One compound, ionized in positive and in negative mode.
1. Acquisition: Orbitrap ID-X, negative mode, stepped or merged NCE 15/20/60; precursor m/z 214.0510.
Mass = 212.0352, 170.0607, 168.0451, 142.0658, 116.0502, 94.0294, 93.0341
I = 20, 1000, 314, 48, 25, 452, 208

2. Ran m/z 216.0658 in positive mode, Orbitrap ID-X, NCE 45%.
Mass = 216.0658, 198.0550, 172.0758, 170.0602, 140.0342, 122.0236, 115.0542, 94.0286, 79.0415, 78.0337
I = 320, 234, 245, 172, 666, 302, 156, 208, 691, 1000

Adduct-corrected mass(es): 215.0583 from 214.0510 as [M-H]-; 215.0585 from 216.0658 as [M+H]+.
So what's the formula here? C12H9NO3. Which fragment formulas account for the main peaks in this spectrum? from the [M-H]- precursor, 170.0607 C11H8NO-; 168.0451 C11H6NO-; 142.0658 C10H8N-; 94.0294 C5H4NO-; 93.0341 C6H5O-. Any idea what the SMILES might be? O=C(O)c1ccncc1Oc1ccccc1. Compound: 3-phenoxypyridine-4-carboxylic acid.
